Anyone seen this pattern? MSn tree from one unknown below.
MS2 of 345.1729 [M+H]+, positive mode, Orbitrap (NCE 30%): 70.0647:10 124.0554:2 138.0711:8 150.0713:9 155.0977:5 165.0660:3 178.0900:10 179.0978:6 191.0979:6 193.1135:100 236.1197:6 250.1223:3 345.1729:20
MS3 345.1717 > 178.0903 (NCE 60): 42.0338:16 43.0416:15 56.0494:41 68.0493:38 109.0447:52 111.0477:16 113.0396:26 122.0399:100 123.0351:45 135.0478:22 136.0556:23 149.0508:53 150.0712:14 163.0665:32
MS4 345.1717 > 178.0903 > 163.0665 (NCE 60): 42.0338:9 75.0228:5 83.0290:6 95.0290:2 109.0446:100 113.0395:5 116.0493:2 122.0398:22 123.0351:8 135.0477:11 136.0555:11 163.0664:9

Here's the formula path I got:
C18H22FN4O2+ -(C8H11N2O2)-> C10H11FN2+ -(CH3)-> C9H8FN2+
- Suggest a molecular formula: C18H21FN4O2
- SMILES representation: CC(=NNC(=O)CN1CCN(c2ccc(F)cc2)CC1)c1ccco1
